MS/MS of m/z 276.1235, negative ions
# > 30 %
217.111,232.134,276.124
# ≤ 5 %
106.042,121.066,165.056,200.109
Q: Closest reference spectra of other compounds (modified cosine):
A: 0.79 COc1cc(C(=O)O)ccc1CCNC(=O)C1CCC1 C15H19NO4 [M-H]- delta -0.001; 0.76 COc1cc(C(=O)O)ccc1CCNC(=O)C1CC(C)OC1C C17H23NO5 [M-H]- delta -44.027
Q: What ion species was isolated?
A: [M-H]-
Q: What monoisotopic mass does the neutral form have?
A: 277.1314
Q: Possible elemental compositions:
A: C15H19NO4 (-2.3 ppm), C6H18F3N7S (+4.1 ppm), C8H19ClF3N5 (+9.6 ppm); 17 CHNOPSFCl formulas within 10 ppm
Q: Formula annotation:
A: C15H19NO4
Q: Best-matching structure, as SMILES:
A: COc1cc(C(=O)O)ccc1CCNC(=O)C1(C)CC1
Q: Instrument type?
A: Bruker timsTOF Pro 2
Q: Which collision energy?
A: 20 eV
Q: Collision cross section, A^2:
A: 178.9
